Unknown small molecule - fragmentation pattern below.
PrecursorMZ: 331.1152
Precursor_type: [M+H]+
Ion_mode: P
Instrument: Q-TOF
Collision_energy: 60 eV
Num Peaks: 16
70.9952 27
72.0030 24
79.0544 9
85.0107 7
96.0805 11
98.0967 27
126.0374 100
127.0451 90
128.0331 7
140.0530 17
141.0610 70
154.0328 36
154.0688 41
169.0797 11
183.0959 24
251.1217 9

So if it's [M+H]+, the molecule itself is 331.1152 - 1.0073 = 330.1079 Da.
Accurate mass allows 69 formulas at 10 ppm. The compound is C14H22N2O3S2 (+2.2 ppm, 5 rings plus double bonds).
What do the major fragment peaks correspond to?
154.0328 C7H8NOS+, loss of C7H15NO2S
141.0610 C7H11NS+, loss of C7H12NO3S
127.0451 C6H9NS+, loss of C8H14NO3S
126.0374 C6H8NS+, loss of C8H15NO3S
70.9952 C3H3S+, loss of C11H20N2O3S
Parts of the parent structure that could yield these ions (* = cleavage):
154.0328 *C(=O)c1sc(CC)nc1C
127.0451 *c1sc(CC)nc1C
126.0374 *c1sc(CC)nc1C
The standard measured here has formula C14H22N2O3S2 and structure C(=O)(c1sc(CC)nc1C)N1CCCC(S(C)(=O)=O)CC1.
